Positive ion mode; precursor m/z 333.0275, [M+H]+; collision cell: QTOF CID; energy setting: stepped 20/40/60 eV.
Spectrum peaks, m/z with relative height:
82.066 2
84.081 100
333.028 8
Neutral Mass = 332.0194
Formula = C12H17BrN2O2S
Fragments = 84.081 C5H10N+
Name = 2-bromo-N-methyl-N-(piperidin-4-yl)benzene-1-sulfonamide
Smiles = CN(C1CCNCC1)S(=O)(=O)c1ccccc1Br
